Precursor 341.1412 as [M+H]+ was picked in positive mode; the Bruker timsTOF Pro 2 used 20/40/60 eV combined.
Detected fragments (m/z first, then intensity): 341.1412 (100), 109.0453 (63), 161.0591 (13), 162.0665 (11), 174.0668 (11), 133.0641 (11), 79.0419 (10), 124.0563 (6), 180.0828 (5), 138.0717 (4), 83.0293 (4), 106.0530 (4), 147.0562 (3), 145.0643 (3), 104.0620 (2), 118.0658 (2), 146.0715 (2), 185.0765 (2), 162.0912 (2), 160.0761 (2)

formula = C18H17FN4O2
name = N-[(2-fluorophenyl)methyl]-N-methyl-2-[3-(1H-1,2,4-triazol-1-yl)phenoxy]acetamide
smiles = CN(Cc1ccccc1F)C(=O)COc1cccc(-n2cncn2)c1
